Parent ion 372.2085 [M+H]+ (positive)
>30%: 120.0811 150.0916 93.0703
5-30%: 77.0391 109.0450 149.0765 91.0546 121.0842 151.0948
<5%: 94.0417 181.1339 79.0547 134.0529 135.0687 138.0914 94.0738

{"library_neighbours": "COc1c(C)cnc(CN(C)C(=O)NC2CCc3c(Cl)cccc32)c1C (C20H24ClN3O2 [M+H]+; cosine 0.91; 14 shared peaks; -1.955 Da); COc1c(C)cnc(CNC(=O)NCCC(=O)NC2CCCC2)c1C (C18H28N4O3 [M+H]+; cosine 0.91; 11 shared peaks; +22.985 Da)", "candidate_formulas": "C21H26FN3O2 (+0.9 ppm), C16H35ClNO4P (+5.4 ppm), C17H22FN9 (+8.1 ppm), C18H30FN3O2S (-8.2 ppm), C26H26FN (-10.0 ppm); 51 CHNOPSFCl formulas within 10 ppm", "formula": "C21H26FN3O2", "groups": "methoxy; urea; benzene ring; pyridine; aryl fluoride", "smiles": "COc1c(C)cnc(CN(C)C(=O)NC2CCCc3ccc(F)cc32)c1C", "instrument": "Bruker timsTOF Pro 2", "collision_energy": "60 eV", "ccs": "193.1"}
